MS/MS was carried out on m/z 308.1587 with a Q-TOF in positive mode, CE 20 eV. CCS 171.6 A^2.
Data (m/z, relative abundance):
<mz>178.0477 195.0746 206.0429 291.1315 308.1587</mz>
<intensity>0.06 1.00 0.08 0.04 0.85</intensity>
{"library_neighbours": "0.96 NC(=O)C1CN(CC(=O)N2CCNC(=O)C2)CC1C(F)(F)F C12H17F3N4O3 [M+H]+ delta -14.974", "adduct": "[M+H]+", "formula": "C13H20F3N3O2", "neutral_losses": "H3N (ammonia) to 291.1315", "smiles": "NC(=O)C1CN(CC(=O)NCC2CCC2)CC1C(F)(F)F"}
